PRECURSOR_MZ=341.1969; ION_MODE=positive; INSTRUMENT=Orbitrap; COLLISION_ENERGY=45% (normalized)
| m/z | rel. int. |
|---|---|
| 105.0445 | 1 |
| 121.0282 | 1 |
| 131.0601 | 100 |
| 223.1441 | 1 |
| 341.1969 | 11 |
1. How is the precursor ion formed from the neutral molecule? [M+H]+
2. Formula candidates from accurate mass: C19H24N4O2 (-0.9 ppm), C11H26ClFN8O (-1.7 ppm), C14H27F3N4S (-3.6 ppm), C13H30Cl2N6 (-3.8 ppm); 18 CHNOPSFCl formulas within 5 ppm
3. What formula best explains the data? C19H24N4O2
4. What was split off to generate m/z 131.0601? C11H18N2O2
5. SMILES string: CN1CC2(CC3CCC(C2)N3Cc2cn3ccccc3n2)OCC1=O
